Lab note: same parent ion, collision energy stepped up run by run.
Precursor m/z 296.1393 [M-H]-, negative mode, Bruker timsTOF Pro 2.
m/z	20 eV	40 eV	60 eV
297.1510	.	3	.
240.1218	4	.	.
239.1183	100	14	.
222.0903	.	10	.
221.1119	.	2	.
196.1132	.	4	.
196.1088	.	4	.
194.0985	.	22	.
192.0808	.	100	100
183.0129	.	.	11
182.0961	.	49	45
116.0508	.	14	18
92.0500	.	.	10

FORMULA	C17H19N3O2
SMILES	CNC(=O)NC(=O)CNc1ccccc1Cc1ccccc1
